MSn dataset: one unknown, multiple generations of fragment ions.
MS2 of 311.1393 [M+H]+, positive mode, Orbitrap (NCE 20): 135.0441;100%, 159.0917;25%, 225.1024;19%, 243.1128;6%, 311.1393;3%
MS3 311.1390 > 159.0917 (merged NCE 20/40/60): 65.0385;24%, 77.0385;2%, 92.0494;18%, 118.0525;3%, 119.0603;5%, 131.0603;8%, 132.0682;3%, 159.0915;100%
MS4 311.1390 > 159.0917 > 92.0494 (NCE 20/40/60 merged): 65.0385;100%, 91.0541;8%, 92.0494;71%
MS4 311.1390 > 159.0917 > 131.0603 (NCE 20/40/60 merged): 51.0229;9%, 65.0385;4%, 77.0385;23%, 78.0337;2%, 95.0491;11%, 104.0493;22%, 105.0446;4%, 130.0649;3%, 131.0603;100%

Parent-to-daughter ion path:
C18H19N2O3+ -(C8H8O3)-> C10H11N2+ -(C4H5N)-> C6H6N+
C18H19N2O3+ -(C8H8O3)-> C10H11N2+ -(C2H4)-> C8H7N2+
Molecular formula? C18H18N2O3
Inferred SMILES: COc1cccc(C(=O)N2c3ccccc3NC(=O)CC2C)c1
